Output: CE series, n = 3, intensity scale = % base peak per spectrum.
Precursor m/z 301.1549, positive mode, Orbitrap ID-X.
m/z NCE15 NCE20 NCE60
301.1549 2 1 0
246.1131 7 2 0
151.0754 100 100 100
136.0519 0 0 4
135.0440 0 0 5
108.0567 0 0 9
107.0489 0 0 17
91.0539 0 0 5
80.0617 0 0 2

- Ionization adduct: [M+H]+
- Major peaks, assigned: 151.0754 C9H11O2+, 107.0489 C7H7O+
- What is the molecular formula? C17H20N2O3
- Molecular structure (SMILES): COc1ccc(CN2CC(Oc3ccncc3)C2)cc1OC
